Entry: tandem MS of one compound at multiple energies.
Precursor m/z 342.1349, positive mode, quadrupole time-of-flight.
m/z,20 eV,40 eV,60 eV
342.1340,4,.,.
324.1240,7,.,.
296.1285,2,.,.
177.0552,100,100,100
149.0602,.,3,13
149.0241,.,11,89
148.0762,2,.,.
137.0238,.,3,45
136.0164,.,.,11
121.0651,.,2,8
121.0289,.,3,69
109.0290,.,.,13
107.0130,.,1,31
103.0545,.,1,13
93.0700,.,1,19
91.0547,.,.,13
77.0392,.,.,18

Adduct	[M+H]+
Fragments	177.0552 C10H9O3+; 149.0602 C9H9O2+; 149.0241 C8H5O3+; 137.0238 C7H5O3+; 121.0289 C7H5O2+; 109.0290 C6H5O2+; 107.0130 C6H3O2+; 103.0545 C8H7+
Formula	C19H19NO5
Smiles	O=C(NCC(C(=O)O)c1ccccc1)c1ccc2c(c1)OCCCO2
